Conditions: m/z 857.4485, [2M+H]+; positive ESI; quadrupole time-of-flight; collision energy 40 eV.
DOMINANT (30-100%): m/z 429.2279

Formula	C26H28N4O2
